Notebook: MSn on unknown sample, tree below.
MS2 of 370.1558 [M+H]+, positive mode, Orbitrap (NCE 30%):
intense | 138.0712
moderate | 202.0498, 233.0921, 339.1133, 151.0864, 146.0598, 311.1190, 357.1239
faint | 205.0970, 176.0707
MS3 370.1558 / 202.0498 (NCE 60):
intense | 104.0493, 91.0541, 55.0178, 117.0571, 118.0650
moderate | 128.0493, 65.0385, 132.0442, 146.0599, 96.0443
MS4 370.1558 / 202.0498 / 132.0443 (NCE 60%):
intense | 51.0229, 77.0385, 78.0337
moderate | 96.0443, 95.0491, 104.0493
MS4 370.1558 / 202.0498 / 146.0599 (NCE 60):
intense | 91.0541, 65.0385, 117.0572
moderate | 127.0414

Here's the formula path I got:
C20H21FN3O3+, minus C9H13FN2 gives C11H8NO3+, minus C3H2O2 gives C8H6NO+
C20H21FN3O3+, minus C9H13FN2 gives C11H8NO3+, minus C2O2 gives C9H8NO+
1. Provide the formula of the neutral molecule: C20H20FN3O3
2. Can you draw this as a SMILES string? c1cc(N2CC(C(=O)Nc3cccc(C(=O)NC)c3)CC2=O)cc(C)c1F
